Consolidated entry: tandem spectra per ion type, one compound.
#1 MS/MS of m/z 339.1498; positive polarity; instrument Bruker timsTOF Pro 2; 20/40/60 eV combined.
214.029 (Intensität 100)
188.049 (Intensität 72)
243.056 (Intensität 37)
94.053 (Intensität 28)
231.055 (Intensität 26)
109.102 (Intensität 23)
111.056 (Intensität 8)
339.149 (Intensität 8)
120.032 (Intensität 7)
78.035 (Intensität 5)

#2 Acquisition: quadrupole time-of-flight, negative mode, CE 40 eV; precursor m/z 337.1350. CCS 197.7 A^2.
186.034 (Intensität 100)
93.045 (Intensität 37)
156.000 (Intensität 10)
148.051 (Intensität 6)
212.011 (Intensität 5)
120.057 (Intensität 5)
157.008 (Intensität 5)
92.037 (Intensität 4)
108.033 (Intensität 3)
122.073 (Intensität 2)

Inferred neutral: 338.1425 from 339.1498 as [M+H]+, 338.1423 from 337.1350 as [M-H]-
formula: C15H22N4O3S
fragments: from the [M-H]- precursor, 186.034 C6H8N3O2S-, 156.000 C5H4N2O2S-, 148.051 C7H6N3O-, 120.057 C6H6N3-, 93.045 C5H5N2-
smiles: CNS(=O)(=O)c1ccc(NC(=O)NCC2(C3CC3)CCC2)nc1
